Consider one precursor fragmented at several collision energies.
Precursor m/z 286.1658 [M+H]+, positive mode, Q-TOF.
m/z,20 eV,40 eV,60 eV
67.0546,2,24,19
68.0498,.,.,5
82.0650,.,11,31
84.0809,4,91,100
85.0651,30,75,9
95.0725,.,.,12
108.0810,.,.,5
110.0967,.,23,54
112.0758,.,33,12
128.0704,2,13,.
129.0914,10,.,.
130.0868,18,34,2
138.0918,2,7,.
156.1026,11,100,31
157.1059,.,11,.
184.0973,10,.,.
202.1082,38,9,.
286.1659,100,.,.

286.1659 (C14H24NO5+) rules the low-energy spectrum, and 84.0809 (C5H10N+) rules the high-energy one.
Formula: C14H23NO5
Smiles: CC(OCC1CCCO1)C(=O)N1CCC(C)(C(=O)O)C1
